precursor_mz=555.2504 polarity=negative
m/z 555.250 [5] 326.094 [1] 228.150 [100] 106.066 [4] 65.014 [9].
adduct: [M-H]-
formula: C31H33FN6O3
precursor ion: C31H32FN6O3-
groups: alcohol, urea, benzene ring, pyrazole, aryl fluoride
smiles: Cc1ccc(-n2nc(C(C)(C)C)cc2NC(=O)NCc2cc(F)ccc2Oc2ccc3c(cnn3CCO)c2)cc1
name: Pexmetinib
instrument: Orbitrap ID-X, MSn scans merged into one pseudo-MS2
collision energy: merged NCE 15/20/30/40/60
